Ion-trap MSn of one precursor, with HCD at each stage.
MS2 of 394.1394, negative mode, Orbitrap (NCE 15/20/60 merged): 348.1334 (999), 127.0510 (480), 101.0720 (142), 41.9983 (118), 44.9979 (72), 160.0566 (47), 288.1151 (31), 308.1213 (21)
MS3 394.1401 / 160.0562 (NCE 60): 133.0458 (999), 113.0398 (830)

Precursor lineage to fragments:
C16H20F4N3O4-, minus C6H13F3N2O4 gives C10H7FN-
Precursor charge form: [M+HCOO]-
Formula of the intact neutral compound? C15H19F4N3O2
Predicted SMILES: C(NC(C(=O)NCC(=O)NCC)c1ccc(F)cc1C)C(F)(F)F
